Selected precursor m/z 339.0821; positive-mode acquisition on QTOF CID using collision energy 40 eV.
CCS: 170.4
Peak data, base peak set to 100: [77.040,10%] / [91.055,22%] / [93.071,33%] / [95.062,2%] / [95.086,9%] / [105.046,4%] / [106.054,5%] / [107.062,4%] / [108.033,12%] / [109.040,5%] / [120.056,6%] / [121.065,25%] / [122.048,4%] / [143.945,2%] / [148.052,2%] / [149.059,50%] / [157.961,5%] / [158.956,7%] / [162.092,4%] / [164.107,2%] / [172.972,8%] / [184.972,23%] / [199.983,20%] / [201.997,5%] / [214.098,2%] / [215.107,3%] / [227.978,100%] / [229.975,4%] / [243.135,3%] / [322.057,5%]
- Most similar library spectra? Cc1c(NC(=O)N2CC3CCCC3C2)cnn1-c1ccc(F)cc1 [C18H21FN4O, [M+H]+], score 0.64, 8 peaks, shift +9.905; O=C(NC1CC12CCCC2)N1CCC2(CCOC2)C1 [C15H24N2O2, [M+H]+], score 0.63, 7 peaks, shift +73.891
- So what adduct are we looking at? [M+H]+
- Neutral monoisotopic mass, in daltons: 338.0742
- What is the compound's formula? C14H19BrN4O
- RDBE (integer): 7
- Tentative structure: NC1CC2CC(C(=O)N3CCn4ncc(Br)c4C3)CC12
- What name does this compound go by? 3-{3-bromo-4H,5H,6H,7H-pyrazolo[1,5-a]pyrazine-5-carbonyl}bicyclo[3.2.0]heptan-6-amine
